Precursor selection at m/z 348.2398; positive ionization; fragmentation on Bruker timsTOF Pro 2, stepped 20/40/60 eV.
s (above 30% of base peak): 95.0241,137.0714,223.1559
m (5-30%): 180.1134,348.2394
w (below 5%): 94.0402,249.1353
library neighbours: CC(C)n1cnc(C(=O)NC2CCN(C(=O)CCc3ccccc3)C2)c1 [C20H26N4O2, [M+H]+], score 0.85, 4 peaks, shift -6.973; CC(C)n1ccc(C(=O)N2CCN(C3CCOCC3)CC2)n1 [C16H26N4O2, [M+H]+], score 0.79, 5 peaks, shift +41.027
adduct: [M+H]+
formula: C18H29N5O2
smiles: CC(C)n1ccc(C(=O)N2CCN(C(=O)NC3CCCCC3)CC2)n1
name: N-cyclohexyl-4-[1-(propan-2-yl)-1H-pyrazole-3-carbonyl]piperazine-1-carboxamide
